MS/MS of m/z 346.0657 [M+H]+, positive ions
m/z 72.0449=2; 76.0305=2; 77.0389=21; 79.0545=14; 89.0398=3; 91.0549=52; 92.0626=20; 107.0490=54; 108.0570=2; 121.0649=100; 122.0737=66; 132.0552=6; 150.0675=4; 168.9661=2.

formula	C14H20BrNO4
diagnostic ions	91.0549 = benzyl/tropylium; 77.0389 = phenyl
smiles	c1cc(OC)cc(C(CO)N(C)C(=O)COCC)c1Br
name	N-[1-(2-bromo-5-methoxyphenyl)-2-hydroxyethyl]-2-ethoxy-N-methylacetamide
instrument	Bruker timsTOF Pro 2
collision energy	60 eV
ccs	168.7
